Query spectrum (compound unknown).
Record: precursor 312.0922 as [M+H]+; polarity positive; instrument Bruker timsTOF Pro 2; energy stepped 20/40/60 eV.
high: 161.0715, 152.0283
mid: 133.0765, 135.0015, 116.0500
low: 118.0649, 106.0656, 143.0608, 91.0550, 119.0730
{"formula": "C15H13N5OS", "smiles": "CC(Nc1ncnc2sccc12)c1ccc2[nH]c(=O)[nH]c2c1"}
